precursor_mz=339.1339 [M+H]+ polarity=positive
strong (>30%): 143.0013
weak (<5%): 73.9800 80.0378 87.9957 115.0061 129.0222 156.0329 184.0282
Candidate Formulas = C14H19ClN6O2 (+2.4 ppm), C12H24ClN4O3P (-2.5 ppm), C13H23ClN2O6 (+6.4 ppm), C14H21ClF6 (+8.9 ppm); 72 CHNOPSFCl formulas within 10 ppm
Formula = C14H19ClN6O2
Precursor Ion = C14H20ClN6O2+
Fragments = 143.0013 C5H4ClN2O+, 80.0378 C4H4N2+
Groups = amide; methoxy; pyrrolidine; pyrazole; aryl chloride
Smiles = COC1CC(Cn2ccc(N)n2)N(C(=O)c2nn(C)cc2Cl)C1
Instrument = Bruker timsTOF Pro 2
Collision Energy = 60 eV
Ccs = 177.3
